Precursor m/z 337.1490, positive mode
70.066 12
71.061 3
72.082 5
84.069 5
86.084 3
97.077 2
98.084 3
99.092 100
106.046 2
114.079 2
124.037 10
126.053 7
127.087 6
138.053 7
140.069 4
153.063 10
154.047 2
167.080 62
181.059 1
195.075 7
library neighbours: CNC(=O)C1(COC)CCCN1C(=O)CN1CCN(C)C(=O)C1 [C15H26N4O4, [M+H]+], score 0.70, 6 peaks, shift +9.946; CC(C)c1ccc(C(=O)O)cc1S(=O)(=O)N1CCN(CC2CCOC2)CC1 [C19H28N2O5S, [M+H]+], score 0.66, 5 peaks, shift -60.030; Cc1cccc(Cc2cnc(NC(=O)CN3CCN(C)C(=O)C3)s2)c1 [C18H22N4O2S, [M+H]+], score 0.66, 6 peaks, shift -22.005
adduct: [M+H]+
formula: C13H19F3N4O3
rdbe: 5
name: 1-methyl-4-{2-oxo-2-[3-oxo-4-(2,2,2-trifluoroethyl)piperazin-1-yl]ethyl}piperazin-2-one
smiles: CN1CCN(CC(=O)N2CCN(CC(F)(F)F)C(=O)C2)CC1=O
instrument: Bruker timsTOF Pro 2
collision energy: 60 eV
ccs: 176.0
